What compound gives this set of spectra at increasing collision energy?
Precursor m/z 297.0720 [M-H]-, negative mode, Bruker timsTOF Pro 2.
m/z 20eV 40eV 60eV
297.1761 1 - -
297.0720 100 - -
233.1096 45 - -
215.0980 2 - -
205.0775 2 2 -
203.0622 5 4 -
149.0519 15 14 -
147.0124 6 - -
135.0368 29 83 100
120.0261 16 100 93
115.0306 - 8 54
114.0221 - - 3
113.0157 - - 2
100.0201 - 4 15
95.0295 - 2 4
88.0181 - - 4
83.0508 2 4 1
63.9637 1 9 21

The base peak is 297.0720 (C13H14FN2O3S-) when the collision energy is low and 135.0368 (C7H4FN2-) when it is high.
- Main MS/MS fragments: 233.1096 C13H14FN2O-, 149.0519 C8H6FN2-, 135.0368 C7H4FN2-, 120.0261 C7H3FN-, 115.0306 C7H3N2-, 63.9637 O2S-
- Which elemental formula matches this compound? C13H15FN2O3S
- Molecular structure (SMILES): N#Cc1c(F)cccc1NCC1(O)CCS(=O)(=O)CC1
- Identify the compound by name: 2-fluoro-6-{[(4-hydroxy-1,1-dioxo-1lambda6-thian-4-yl)methyl]amino}benzonitrile
